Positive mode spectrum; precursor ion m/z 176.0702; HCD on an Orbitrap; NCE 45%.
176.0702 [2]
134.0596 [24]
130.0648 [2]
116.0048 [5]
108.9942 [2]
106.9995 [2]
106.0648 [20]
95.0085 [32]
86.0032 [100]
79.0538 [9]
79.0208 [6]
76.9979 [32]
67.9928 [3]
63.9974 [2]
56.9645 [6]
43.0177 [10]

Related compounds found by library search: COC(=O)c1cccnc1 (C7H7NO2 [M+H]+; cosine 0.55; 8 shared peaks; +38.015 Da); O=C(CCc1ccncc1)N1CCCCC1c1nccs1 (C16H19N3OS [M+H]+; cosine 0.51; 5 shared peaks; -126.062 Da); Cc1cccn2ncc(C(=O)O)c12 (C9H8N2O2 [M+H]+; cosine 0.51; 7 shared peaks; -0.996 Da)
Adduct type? [M+H-H2O]+
Possible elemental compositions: C8H13F2NS (-1.0 ppm), C10H11NO3 (-2.1 ppm), C5H12ClN5O (+2.3 ppm)
Top-ranked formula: C10H11NO3
Formula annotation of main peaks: 134.0596 C8H8NO+; 106.0648 C7H8N+; 79.0538 C6H7+; 43.0177 C2H3O+
Chemical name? 2-Acetamido-3-methylbenzoic acid
What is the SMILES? CC(=O)Nc1c(C)cccc1C(=O)O
